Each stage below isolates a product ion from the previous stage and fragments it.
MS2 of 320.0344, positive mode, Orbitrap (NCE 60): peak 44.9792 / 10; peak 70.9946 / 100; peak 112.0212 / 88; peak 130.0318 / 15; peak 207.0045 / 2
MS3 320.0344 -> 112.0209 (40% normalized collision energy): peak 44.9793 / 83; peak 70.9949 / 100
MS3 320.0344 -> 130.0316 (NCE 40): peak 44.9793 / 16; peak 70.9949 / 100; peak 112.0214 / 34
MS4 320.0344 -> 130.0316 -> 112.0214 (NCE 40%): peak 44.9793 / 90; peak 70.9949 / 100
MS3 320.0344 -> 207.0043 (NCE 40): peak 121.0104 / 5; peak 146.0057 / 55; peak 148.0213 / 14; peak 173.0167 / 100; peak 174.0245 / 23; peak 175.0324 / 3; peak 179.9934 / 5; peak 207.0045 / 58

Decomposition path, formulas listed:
C14H14N3S3+ -(C9H8N2S2)-> C5H6NS+
C14H14N3S3+ -(C5H7NS)-> C9H7N2S2+
Adduct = [M+H]+
Formula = C14H13N3S3
Smiles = Cc1nc(CSc2ncnc3sc4c(c23)CCC4)cs1
